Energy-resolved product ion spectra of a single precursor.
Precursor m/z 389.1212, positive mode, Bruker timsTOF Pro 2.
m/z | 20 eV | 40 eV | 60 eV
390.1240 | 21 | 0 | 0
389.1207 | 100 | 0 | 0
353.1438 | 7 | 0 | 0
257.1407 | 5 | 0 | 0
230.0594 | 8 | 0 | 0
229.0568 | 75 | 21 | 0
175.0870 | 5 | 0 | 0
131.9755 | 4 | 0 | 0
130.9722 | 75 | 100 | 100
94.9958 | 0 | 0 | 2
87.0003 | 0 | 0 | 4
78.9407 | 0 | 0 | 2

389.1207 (C19H22ClN4OS+) dominates at low energy and 130.9722 (C5H4ClS+) at high energy.
Precursor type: [M+H]+
What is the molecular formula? C19H21ClN4OS
Elucidated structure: Cn1c(CN2CCN(Cc3ccc(Cl)s3)CC2)nc2ccccc2c1=O
